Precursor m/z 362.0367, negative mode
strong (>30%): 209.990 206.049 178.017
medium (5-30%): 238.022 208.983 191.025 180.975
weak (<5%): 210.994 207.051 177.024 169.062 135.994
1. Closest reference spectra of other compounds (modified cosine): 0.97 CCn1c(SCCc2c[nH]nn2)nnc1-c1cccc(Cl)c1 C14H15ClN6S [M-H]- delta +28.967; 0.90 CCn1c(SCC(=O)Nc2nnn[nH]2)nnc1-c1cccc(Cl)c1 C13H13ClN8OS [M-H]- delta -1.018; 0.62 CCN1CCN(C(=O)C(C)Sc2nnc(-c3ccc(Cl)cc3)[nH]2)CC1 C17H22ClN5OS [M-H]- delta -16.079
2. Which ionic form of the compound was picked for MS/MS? [M-H]-
3. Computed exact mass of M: 363.0444
4. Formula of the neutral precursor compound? C16H14ClN3O3S
5. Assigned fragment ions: 238.022 C10H9ClN3S-, 209.990 C8H5ClN3S-, 206.049 C10H9ClN3-, 178.017 C8H5ClN3-
6. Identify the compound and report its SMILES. CCn1c(SCc2cc(=O)c(O)co2)nnc1-c1ccc(Cl)cc1
7. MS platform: Bruker timsTOF Pro 2
8. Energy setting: 60 eV
9. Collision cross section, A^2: 185.6
